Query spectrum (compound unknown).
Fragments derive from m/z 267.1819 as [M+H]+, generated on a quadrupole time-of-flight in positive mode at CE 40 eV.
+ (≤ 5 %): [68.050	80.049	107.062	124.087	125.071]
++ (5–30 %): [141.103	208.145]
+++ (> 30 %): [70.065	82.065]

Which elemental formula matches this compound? C13H22N4O2. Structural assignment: CCCCc1nc(CN2CCCC2C(=O)NC)no1.
